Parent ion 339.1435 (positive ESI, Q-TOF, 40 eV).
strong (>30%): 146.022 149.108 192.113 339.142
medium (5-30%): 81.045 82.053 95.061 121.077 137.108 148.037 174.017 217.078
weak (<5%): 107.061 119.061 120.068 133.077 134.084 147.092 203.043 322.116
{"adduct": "[M+H]+", "formula": "C16H17F3N4O", "smiles": "O=C(c1ncccc1C(F)(F)F)N1CCC(Cc2ncc[nH]2)CC1"}
